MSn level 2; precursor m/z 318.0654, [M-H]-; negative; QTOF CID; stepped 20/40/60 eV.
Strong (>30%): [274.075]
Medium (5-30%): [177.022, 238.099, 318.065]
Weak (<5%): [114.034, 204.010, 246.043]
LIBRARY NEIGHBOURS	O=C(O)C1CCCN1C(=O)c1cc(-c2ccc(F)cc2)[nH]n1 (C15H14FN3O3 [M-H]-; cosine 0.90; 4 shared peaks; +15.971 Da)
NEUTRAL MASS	319.0724
FORMULA	C15H14ClN3O3
NAME	(2R)-1-[5-(2-chlorophenyl)-1H-pyrazole-3-carbonyl]pyrrolidine-2-carboxylic acid
SMILES	O=C(O)C1CCCN1C(=O)c1cc(-c2ccccc2Cl)[nH]n1
